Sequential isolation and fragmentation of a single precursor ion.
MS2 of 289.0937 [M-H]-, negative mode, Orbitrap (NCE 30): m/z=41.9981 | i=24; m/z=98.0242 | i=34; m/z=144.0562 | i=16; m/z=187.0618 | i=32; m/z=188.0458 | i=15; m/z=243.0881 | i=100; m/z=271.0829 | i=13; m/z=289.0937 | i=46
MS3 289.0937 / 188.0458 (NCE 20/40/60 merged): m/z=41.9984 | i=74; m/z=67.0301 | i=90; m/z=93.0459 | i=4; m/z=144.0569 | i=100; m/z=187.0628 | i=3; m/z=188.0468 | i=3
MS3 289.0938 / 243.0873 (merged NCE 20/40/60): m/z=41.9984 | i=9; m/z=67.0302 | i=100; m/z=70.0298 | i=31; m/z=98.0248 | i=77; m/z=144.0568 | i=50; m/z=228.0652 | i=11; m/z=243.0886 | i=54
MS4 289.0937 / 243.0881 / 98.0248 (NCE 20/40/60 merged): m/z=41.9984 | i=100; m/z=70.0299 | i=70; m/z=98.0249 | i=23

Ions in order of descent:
C13H13N4O4-, minus CH2O2 gives C12H11N4O2-, minus C8H7N3 gives C4H4NO2-
Identify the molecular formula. C13H14N4O4
Enter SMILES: CC(O)(CNC(=O)c1ccc(-n2ccnc2)nc1)C(=O)O
